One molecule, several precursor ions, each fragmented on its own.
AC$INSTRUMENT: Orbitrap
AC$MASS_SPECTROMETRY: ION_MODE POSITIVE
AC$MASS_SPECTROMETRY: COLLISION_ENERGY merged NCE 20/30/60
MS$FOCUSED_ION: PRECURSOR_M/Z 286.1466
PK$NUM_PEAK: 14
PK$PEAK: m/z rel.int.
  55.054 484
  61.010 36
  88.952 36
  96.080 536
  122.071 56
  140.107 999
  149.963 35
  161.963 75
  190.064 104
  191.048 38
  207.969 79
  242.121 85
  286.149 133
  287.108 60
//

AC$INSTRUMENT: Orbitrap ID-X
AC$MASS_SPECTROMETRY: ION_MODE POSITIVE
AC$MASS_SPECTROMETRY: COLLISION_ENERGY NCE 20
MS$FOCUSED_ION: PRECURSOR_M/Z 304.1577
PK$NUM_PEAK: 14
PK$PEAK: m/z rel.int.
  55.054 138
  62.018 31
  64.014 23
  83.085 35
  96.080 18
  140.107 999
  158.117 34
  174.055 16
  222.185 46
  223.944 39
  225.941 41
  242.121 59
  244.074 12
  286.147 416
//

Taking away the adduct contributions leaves 303.1499 from 286.1466 as [M+H-H2O]+, 303.1504 from 304.1577 as [M+H]+.
FORMULA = C14H25NO4S
FRAGMENTS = from the [M+H]+ precursor, 286.147 C14H24NO3S+; 242.121 C12H20NO2S+; 140.107 C8H14NO+; 83.085 C6H11+; 55.054 C4H7+
SMILES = O=C(O)CCC1CCCN(S(=O)(=O)CCC2CCC2)C1
